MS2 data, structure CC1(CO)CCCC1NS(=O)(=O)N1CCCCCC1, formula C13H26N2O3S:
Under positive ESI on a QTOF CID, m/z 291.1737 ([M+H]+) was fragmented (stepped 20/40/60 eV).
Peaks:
(179.0853,100%) (95.0863,99%) (273.1639,86%) (162.0588,79%) (177.0696,59%) (291.1745,47%) (98.0971,38%) (70.0659,14%) (109.0073,13%) (67.0550,11%) (93.0706,8%) (110.0971,6%)
